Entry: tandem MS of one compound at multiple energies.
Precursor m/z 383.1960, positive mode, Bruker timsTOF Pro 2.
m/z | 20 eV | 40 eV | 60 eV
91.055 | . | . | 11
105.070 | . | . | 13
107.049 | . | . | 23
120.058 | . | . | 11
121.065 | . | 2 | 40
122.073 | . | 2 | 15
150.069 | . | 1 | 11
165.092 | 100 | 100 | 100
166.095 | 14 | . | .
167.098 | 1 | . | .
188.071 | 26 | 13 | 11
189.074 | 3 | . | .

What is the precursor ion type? [M+H]+
Can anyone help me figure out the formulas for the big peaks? 188.071 C11H10NO2+; 165.092 C10H13O2+; 150.069 C9H10O2+; 122.073 C8H10O+; 121.065 C8H9O+; 120.058 C8H8O+; 107.049 C7H7O+; 105.070 C8H9+
Formula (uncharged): C22H26N2O4
Top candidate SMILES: c1c(C(=O)N(C)Cc2cc(OC)c(OC)cc2C)ccc2c1CCCC(=O)N2
